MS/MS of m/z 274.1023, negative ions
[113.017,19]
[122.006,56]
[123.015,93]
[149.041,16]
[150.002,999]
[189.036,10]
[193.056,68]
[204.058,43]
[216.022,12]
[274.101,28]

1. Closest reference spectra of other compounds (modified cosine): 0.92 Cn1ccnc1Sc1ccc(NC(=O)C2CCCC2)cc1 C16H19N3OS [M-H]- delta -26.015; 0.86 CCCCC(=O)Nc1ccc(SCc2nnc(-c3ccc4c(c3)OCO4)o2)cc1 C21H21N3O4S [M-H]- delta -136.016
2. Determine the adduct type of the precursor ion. [M-H]-
3. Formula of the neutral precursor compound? C14H17N3OS
4. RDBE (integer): 8
5. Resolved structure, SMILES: CC(C)C(=O)Nc1ccc(Sc2nccn2C)cc1
6. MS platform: Bruker timsTOF Pro 2
7. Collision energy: 40 eV
8. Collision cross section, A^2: 168.9
